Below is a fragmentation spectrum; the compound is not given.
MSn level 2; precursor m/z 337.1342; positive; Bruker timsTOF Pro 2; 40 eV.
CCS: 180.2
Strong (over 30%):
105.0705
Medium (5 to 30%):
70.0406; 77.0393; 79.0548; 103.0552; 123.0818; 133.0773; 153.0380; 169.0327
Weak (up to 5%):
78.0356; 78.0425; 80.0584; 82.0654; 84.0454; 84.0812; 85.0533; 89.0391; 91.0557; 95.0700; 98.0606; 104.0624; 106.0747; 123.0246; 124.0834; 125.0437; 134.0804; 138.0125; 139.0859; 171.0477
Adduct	[M+H]+
Formula	C15H20N4O3S
Smiles	CCc1ccc(S(=O)(=O)N2CCC(O)(Cn3ccnn3)C2)cc1
